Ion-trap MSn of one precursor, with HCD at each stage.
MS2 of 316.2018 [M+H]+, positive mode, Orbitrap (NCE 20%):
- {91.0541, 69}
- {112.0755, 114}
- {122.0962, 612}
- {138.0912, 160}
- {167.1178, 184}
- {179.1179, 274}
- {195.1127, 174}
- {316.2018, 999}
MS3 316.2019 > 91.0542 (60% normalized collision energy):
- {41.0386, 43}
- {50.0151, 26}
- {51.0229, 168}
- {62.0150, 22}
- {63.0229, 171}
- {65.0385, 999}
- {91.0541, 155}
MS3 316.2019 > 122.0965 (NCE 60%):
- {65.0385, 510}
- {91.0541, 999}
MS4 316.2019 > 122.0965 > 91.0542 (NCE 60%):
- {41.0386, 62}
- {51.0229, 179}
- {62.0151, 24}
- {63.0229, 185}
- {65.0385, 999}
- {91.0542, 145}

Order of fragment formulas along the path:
C18H26N3O2+ -(C11H19N3O2)-> C7H7+
C18H26N3O2+ -(C10H14N2O2)-> C8H12N+ -(CH5N)-> C7H7+
Give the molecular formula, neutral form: C18H25N3O2
Inferred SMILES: CN(Cc1ccccc1)C(=O)CNC(=O)C1CC12CCNCC2
